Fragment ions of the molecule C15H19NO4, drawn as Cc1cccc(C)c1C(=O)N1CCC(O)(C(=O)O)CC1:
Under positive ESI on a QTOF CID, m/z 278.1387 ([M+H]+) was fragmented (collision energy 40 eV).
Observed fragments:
MAJOR: m/z 105.071 [C8H9+], 133.066 [C9H9O+]
MODERATE: m/z 77.039 [C6H5+], 79.055 [C6H7+], 103.055 [C8H7+]
MINOR: m/z 98.024 [C4H4NO2+]
CCS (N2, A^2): 161.1
